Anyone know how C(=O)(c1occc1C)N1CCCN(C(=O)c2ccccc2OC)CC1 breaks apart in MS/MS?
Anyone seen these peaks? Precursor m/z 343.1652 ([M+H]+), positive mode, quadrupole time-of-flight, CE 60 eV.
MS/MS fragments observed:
77.0388	908
79.0543	83
92.0259	295
105.0339	71
109.0288	26
120.0208	74
135.0445	999
Ion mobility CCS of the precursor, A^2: 173.8
